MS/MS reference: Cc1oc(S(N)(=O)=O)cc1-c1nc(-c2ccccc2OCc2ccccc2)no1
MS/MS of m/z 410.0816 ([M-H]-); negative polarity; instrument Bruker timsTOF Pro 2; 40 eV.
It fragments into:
ms2:
- [77.966, 47, "NO2S-"]
- [118.030, 100]
- [132.033, 36, "C7H4N2O-"]
- [133.041, 81, "C7H5N2O-"]
- [137.036, 85]
- [212.048, 57]
- [226.063, 31]
- [254.057, 79]
